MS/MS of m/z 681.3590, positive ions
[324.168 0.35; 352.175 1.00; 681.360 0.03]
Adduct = [2M+Na]+
Neutral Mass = 329.1852
Formula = C17H23N5O2
Precursor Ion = C34H46N10NaO4+
Fragments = 352.175 C17H23N5NaO2+
Smiles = CC1(C)CCC(CCNC(=O)c2cccc(-n3cnnn3)c2)OC1
Instrument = Bruker timsTOF Pro 2
Collision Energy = stepped 20/40/60 eV
Ccs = 249.4
